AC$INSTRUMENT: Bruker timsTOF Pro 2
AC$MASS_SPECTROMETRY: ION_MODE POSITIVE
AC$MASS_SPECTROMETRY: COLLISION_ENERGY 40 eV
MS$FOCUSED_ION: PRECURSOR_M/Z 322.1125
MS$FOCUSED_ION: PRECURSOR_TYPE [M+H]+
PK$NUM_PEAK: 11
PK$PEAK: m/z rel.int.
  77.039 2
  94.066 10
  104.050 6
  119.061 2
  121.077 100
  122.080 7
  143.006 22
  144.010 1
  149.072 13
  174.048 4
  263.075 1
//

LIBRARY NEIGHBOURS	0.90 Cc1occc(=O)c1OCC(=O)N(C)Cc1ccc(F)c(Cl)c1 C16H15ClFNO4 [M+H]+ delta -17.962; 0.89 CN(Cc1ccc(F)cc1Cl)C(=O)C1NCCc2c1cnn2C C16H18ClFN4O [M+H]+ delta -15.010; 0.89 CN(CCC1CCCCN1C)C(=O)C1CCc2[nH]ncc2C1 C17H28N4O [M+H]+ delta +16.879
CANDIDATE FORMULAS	C16H17ClFN3O (+2.5 ppm), C14H22ClFNO2P (-2.6 ppm), C7H21Cl2N7O3 (-9.6 ppm); 51 CHNOPSFCl formulas within 10 ppm
FORMULA	C16H17ClFN3O
SMILES	N(C)(Cc1c(F)cccc1Cl)C(=O)C1CCCc2[nH]cnc21
